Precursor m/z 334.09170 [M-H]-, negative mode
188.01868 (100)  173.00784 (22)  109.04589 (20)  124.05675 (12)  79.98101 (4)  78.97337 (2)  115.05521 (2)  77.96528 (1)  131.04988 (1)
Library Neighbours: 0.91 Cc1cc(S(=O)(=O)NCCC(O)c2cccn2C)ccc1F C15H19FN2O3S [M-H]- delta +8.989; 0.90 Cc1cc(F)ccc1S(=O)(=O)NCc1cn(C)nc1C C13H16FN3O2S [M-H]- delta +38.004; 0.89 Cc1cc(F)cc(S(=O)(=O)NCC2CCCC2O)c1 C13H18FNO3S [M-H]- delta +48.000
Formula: C17H18FNO3S
Rdbe: 9
Smiles: C1c2ccccc2CC1(O)CNS(=O)(=O)c1ccc(F)cc1C
Instrument: Orbitrap ID-X
Collision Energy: NCE 60
